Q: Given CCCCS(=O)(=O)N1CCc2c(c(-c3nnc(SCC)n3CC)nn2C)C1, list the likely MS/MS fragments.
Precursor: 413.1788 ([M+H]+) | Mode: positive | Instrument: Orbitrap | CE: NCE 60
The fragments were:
Peak m/z|I(rel)|Ion
163.098|38|
204.124|147|C10H14N5+
206.050|56|C8H8N5S+
208.065|201|C8H10N5S+
209.073|36|
222.081|41|C9H12N5S+
224.096|38|
232.156|302|
234.081|421|C10H12N5S+
235.088|188|
236.097|634|C10H14N5S+
237.092|59|
250.112|35|C11H16N5S+
262.112|1000|C12H16N5S+
263.112|230|
264.128|199|C12H18N5S+
265.124|137|C11H17N6S+
277.123|46|C12H17N6S+
291.139|153|C13H19N6S+
293.155|52|C13H21N6S+
